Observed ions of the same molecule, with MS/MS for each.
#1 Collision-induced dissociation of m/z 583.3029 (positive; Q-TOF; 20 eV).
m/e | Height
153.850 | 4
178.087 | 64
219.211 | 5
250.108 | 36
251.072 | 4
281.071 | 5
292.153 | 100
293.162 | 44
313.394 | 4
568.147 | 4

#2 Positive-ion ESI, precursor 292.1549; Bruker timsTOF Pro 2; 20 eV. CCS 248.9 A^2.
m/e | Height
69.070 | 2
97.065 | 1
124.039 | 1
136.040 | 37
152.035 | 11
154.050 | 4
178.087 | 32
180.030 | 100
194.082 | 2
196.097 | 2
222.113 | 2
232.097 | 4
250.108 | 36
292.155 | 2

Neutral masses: 291.1478 from 583.3029 as [2M+H]+, 291.1476 from 292.1549 as [M+H]+.
1. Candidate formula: C16H21NO4
2. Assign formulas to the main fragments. from the [M+H]+ precursor, 250.108 C13H16NO4+, 180.030 C8H6NO4+, 178.087 C10H12NO2+, 152.035 C7H6NO3+, 136.040 C7H6NO2+
3. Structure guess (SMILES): CC(C)Oc1ccc(C(=O)O)cc1NC(=O)C(C)C1CC1
4. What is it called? 3-(2-cyclopropylpropanamido)-4-(propan-2-yloxy)benzoic acid
